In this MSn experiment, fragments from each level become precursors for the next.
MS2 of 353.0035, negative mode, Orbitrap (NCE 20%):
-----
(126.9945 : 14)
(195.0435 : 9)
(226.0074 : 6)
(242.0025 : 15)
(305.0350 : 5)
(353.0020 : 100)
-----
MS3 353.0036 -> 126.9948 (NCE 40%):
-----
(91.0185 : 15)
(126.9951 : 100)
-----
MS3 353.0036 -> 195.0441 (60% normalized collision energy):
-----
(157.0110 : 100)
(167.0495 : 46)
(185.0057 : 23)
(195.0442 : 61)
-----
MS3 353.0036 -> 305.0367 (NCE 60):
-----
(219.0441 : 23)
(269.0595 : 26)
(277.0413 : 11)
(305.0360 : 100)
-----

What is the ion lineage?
C19H10ClO3S- -(C6H3ClOS)-> C13H7O2-
C19H10ClO3S- -(OS)-> C19H10ClO2-
Q: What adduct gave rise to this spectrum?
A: [M-H]-
Q: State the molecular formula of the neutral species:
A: C19H11ClO3S
Q: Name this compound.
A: 2-[(4-chlorophenyl)sulfinyl]-3-hydroxy-1H-phenalen-1-one
Q: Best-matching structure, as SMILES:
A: O=C1C([S+]([O-])c2ccc(Cl)cc2)=C(O)c2cccc3cccc1c23
